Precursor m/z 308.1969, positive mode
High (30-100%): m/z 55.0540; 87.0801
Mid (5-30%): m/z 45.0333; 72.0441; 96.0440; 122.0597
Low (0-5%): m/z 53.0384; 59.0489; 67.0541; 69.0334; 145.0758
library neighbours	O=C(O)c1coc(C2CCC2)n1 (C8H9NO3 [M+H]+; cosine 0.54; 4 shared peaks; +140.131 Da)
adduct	[M+H]+
formula	C16H25N3O3
fragments	122.0597 C7H8NO+, 87.0801 C5H11O+, 55.0540 C4H7+
rdbe	6
smiles	COCC(C)(C)C(=O)N1CCCC(c2noc(C3CC3)n2)C1
instrument	Orbitrap ID-X
collision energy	60% (normalized)
